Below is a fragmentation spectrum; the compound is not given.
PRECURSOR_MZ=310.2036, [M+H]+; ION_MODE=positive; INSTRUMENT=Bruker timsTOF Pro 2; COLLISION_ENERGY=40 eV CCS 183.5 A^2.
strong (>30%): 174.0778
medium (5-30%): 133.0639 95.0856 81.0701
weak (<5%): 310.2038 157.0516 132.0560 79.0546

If [M+H]+ is correct, the neutral compound is 310.2036 - 1.0073 = 309.1963 Da.
At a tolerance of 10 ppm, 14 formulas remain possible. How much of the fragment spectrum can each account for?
C17H28ClN3 -2.8 ppm, 99%
C18H23N5 +3.2 ppm, 100%
C13H29FN3O2P -5.9 ppm, 93%
C17H27NO4 +7.5 ppm, 100%
C15H29F2NOS +8.2 ppm, 94%
Equal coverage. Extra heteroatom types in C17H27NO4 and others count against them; C18H23N5 stands (+3.2 ppm, RDBE 10).
Main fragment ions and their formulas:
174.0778 C8H8N5+, loss of C10H16
133.0639 C7H7N3+, loss of C11H17N2
95.0856 C7H11+, loss of C11H13N5
81.0701 C6H9+, loss of C12H15N5
Substructure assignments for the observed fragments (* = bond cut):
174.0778 *Nc1nccc(-c2cnccn2)n1
81.0701 *C1CCCCC1*
Verdict: N-(decahydronaphthalen-2-yl)-4-(pyrazin-2-yl)pyrimidin-2-amine, formula C18H23N5, SMILES c1cnc(-c2ccnc(NC3CCC4CCCCC4C3)n2)cn1.
